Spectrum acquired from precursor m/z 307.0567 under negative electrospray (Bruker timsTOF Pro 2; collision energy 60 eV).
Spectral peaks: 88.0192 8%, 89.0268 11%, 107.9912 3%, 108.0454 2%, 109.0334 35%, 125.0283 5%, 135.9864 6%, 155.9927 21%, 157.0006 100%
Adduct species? [M-H]-
Neutral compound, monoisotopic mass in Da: 308.0631
Which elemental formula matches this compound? C14H13FN2O3S
What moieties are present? amide; benzene ring; pyridine; aryl fluoride
Tentative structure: Cc1cc(=O)c(C(=O)Nc2ccc(S(C)=O)c(F)c2)c[nH]1
